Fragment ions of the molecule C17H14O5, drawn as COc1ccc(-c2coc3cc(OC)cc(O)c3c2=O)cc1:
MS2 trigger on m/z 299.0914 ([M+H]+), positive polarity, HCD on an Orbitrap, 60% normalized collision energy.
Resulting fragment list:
MZ | RA
138.031 | 42
158.036 | 25
166.026 | 25
184.037 | 35
227.071 | 100
243.102 | 27
255.066 | 48
256.073 | 99
267.066 | 23
283.061 | 39
284.069 | 29
299.092 | 23
